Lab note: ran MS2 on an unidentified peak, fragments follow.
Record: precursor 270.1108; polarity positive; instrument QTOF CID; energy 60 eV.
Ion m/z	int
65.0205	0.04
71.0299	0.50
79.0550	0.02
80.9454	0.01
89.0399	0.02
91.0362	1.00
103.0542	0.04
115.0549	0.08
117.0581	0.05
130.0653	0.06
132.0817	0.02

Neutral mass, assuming [M+H-NH3]+: 270.1108 + 16.0193 = 286.1301 Da.
Formula: C14H17F3N2O, +2.7 ppm, RDBE 6 (one of 30 candidates at 10 ppm).
Fragments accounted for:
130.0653 C9H8N+, loss of C5H7F3O
117.0581 C5H8FNO+, loss of C9H7F2
103.0542 C8H7+, loss of C6H8F3NO
91.0362 C4H5F2+, loss of C10H10FNO
71.0299 C4H4F+, loss of C10H11F2NO
Assign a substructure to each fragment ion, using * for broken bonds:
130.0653 *C1Cc2ccccc2C1N
Match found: C14H17F3N2O / CC(C)(C(=O)NC1Cc2ccccc2C1N)C(F)(F)F
